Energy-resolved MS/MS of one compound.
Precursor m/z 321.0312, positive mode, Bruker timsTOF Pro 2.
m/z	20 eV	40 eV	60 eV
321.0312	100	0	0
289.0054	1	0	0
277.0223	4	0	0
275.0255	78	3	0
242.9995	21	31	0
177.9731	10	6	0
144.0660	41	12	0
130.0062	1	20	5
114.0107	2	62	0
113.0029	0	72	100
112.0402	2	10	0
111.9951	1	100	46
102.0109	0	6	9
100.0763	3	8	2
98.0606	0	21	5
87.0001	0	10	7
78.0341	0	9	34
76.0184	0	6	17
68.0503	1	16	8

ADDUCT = [M+H]+
FORMULA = C11H13ClN2O5S
NAME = (2S,4R)-1-[(5-chloropyridin-3-yl)sulfonyl]-4-methoxypyrrolidine-2-carboxylic acid
SMILES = COC1CC(C(=O)O)N(S(=O)(=O)c2cncc(Cl)c2)C1
